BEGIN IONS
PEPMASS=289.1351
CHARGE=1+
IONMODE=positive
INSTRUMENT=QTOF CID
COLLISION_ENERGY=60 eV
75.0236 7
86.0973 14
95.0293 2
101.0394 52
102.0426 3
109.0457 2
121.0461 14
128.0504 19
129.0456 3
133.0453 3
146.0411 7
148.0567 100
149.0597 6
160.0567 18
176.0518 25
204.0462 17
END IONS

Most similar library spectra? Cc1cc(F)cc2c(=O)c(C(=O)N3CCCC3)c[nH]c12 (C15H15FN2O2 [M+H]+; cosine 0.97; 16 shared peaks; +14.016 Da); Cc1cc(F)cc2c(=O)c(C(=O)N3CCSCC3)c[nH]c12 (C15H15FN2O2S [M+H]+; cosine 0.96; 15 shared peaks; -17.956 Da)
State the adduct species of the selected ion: [M+H]+
Formula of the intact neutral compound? C16H17FN2O2
What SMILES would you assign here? Cc1cc(F)cc2c(=O)c(C(=O)N3CCCCC3)c[nH]c12
